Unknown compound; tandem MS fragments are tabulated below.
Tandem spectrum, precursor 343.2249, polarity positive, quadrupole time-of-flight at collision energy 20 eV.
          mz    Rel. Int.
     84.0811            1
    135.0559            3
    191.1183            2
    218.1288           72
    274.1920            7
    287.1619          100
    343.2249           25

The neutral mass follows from [M+H]+ as 343.2249 - 1.0073 = 342.2176 Da.
The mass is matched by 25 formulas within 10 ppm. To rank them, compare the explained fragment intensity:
C18H26N6O +2.4 ppm, 100%
C13H26F4N6 +6.2 ppm, 97%
C20H29F3O +1.7 ppm, 96%
C22H30O3 -5.5 ppm, 96%
Most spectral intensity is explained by C18H26N6O; it sits at +2.4 ppm with RDBE 9.
So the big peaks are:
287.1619 C14H19N6O+, loss of butene (C4H8)
274.1920 C16H24N3O+, loss of C2H3N3
218.1288 C12H16N3O+, loss of C6H11N3
135.0559 C7H7N2O+, loss of C11H20N4
Annotated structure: 1-(1-tert-butyl-5-cyclopropyl-1H-pyrazole-3-carbonyl)-3-(1H-1,2,4-triazol-1-yl)piperidine (C18H26N6O), n1(C2CCCN(C(=O)c3cc(C4CC4)n(C(C)(C)C)n3)C2)cncn1
